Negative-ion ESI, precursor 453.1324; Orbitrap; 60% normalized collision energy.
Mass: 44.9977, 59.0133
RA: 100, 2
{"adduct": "[M+HCOO]-", "formula": "C21H25ClO6", "class": "Organooxygen compounds / Carbohydrates and carbohydrate conjugates", "groups": "alcohol; benzene ring; aryl chloride", "smiles": "CCOc1ccc(Cc2cc(C3OC(CO)C(O)C(O)C3O)ccc2Cl)cc1", "name": "Dapagliflozin"}
